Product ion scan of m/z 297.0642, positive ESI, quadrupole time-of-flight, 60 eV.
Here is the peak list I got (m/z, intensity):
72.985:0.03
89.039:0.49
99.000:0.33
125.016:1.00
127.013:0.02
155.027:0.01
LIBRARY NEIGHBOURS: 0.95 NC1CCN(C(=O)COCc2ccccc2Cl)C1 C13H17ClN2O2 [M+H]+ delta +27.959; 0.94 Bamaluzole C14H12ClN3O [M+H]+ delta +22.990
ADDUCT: [M+H]+
NEUTRAL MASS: 296.0564
CANDIDATE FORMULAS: C13H13ClN2O4 (+1.8 ppm), C11H15ClF2N2OS (+2.6 ppm), C11H18ClO5P (-3.8 ppm), C8H14Cl2N6O2 (+4.7 ppm); 59 CHNOPSFCl formulas within 10 ppm
FORMULA: C13H13ClN2O4
PRECURSOR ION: C13H14ClN2O4+
DIAGNOSTIC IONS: 125.016 = chlorobenzyl
GROUPS: amide, methoxy, benzene ring, aryl chloride
SMILES: COc1cc(Cl)ccc1CNC(=O)c1cc(=O)n(C)o1
